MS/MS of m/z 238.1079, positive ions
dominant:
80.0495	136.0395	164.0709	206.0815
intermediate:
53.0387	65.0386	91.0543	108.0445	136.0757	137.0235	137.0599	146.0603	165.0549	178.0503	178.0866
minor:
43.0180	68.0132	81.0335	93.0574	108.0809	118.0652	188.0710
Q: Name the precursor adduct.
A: [M+H]+
Q: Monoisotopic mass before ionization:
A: 237.1001
Q: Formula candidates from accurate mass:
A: C12H15NO4 (+2.2 ppm), C9H16FNO5 (-2.6 ppm), C10H17F2NOS (+3.1 ppm), C13H11N5 (-3.5 ppm)
Q: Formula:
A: C12H15NO4
Q: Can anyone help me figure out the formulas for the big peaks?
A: 206.0815 C11H12NO3+, 178.0503 C9H8NO3+, 165.0549 C9H9O3+, 164.0709 C9H10NO2+, 146.0603 C9H8NO+, 136.0757 C8H10NO+, 136.0395 C7H6NO2+, 91.0543 C7H7+
Q: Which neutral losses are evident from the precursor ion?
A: CH4O (methanol) to 206.0815
Q: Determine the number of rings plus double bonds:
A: 6
Q: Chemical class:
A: Benzoic acids and derivatives
Q: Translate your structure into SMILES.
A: CCOc1cc(NC(C)=O)ccc1C(=O)OC
Q: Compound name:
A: Ethopabate
Q: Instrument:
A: Orbitrap ID-X, MSn scans merged into one pseudo-MS2
Q: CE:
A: NCE 15/20/40/60 merged
